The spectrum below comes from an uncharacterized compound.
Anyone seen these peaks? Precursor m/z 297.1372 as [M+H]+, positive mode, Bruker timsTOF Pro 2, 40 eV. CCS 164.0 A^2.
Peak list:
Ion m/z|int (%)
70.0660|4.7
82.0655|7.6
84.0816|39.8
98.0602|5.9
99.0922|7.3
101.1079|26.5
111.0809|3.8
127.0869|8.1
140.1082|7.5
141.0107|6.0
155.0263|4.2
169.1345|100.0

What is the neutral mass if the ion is [M+H]+? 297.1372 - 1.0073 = 296.1299 Da.
At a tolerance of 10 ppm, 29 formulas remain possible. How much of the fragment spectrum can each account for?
C15H21ClN2O2 +2.6 ppm, 98%
C14H21N2O3P +3.2 ppm, 98%
C13H17FN4O3 +4.9 ppm, 98%
C16H16N4O2 +8.8 ppm, 93%
While C15H21ClN2O2 and C14H21N2O3P explain an equal share of the peaks, the assignment goes to C15H21ClN2O2 (+2.6 ppm, RDBE 6).
Proposed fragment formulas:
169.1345 C9H17N2O+, loss of C6H5ClO
127.0869 C6H11N2O+, loss of C9H11ClO
101.1079 C5H13N2+, loss of C10H9ClO2
84.0816 C5H10N+, loss of C10H12ClNO2
82.0655 C5H8N+, loss of C10H14ClNO2
Cleaved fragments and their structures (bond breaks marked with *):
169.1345 *CCCC(=O)N1CCC(CN)C1
127.0869 *C(=O)N1CCC(CN)C1
101.1079 *N1CCC(CN)C1
82.0655 *CC1CCN(*)C1
Pretty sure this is NCC1CCN(C(=O)CCCOc2ccccc2Cl)C1 - formula checks out as C15H21ClN2O2.
